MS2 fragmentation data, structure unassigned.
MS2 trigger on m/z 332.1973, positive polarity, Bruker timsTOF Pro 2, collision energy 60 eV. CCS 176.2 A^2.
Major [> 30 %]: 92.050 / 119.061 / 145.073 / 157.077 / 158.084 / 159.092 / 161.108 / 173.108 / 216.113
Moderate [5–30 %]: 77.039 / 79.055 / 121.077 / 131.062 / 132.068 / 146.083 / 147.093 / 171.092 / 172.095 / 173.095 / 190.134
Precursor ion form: [M+H]+. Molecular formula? C18H25N3O3. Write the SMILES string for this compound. N12CCCC1CN(C(=O)CC1(O)CCOCC1)Cc1ncccc12. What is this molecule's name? 2-(4-hydroxyoxan-4-yl)-1-[(6S)-2,8,11-triazatricyclo[8.4.0.0,2,6]tetradeca-1(14),10,12-trien-8-yl]ethan-1-one.
